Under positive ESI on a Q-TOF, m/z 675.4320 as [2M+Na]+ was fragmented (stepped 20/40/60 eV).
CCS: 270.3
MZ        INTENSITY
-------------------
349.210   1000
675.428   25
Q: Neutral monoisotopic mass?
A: 326.2206
Q: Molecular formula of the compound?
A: C17H30N2O4
Q: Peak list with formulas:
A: 349.210 C17H30N2NaO4+
